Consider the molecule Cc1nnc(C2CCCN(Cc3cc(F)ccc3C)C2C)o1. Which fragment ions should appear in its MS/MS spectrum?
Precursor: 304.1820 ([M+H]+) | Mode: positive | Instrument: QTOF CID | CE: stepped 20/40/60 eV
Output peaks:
123.0609 100
304.1823 40
139.0869 25
103.0547 15
77.0391 12
124.0687 8
97.0453 3
262.1718 3
247.1244 2
